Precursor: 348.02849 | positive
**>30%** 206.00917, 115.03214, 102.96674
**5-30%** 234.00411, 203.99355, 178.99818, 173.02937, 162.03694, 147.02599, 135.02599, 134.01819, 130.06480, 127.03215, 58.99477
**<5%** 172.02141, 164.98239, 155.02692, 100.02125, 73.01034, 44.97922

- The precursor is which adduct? [M+H]+
- What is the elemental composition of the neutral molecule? C15H13N3OS3
- Note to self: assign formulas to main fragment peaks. 234.00411 C11H8NOS2+, 206.00917 C10H8NS2+, 203.99355 C10H6NS2+, 115.03214 C4H7N2S+, 58.99477 C2H3S+
- Report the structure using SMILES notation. Cc1csc(NC(=O)CSc2nc(-c3ccccc3)cs2)n1
- MS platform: Orbitrap ID-X
- Collision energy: 60% (normalized)
